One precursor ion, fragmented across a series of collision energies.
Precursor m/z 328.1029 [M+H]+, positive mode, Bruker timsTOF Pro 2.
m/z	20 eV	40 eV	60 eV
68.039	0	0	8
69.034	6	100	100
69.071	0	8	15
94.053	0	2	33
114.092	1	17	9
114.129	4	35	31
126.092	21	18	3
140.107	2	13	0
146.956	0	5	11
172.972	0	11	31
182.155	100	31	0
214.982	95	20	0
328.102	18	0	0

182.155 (C11H20NO+) is most intense at low collision energy but is overtaken by 69.034 (C4H5O+) at high collision energy.
formula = C14H22BrN3O
smiles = CCN(CCC1CC1)C(=O)CC(C)n1cc(Br)cn1
